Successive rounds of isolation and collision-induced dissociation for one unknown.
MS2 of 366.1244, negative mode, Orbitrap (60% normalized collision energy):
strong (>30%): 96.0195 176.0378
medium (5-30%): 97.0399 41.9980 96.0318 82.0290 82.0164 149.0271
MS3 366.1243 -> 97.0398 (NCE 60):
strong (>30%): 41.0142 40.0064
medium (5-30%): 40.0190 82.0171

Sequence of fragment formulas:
C20H17FN3O3- -(C16H12FNO2)-> C4H5N2O-
{"adduct": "[M-H]-", "formula": "C20H18FN3O3", "smiles": "Cc1cc(NC(=O)C(Cc2ccccc2)NC(=O)c2cccc(F)c2)no1"}
